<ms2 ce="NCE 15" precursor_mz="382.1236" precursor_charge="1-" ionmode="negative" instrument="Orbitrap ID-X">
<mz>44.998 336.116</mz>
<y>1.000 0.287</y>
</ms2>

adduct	[M+HCOO]-
candidate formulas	C14H22F2NO4P (-0.2 ppm), C19H19N3OS (+1.5 ppm), C16H17F6N (-3.3 ppm), C12H23ClF3NO4 (-4.1 ppm); 29 CHNOPSFCl formulas within 5 ppm
formula	C19H19N3OS
neutral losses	CH2O2 (formic acid from the adduct) to 336.116
smiles	CN(C)c1cccc(C(=O)NCc2ccnc(-c3ccsc3)c2)c1
